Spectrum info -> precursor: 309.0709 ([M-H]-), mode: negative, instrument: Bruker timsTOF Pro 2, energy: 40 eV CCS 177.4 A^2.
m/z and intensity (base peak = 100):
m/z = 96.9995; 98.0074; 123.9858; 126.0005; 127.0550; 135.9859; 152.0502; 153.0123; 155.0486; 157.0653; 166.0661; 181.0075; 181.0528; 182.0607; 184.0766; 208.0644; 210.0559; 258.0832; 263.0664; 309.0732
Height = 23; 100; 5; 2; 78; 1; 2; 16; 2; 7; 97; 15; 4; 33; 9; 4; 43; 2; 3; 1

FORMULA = C17H14N2O2S
NAME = 2-[(naphthalen-2-yl)formamido]-N-(thiophen-3-yl)acetamide
SMILES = c1cccc2ccc(C(=O)NCC(=O)Nc3ccsc3)cc12
